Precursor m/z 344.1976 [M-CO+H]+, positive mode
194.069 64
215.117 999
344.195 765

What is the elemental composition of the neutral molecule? C20H25N3O4
Exercise: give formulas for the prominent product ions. 215.117 C13H15N2O+
Loss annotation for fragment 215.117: C6H11NO2
Calculate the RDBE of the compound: 10
Which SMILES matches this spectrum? Cc1cc(C)n(Cc2cccc(C(=O)N(CC(=O)O)C3CCOCC3)c2)n1
Instrument: Bruker timsTOF Pro 2
Which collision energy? 20/40/60 eV combined
CCS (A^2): 196.9
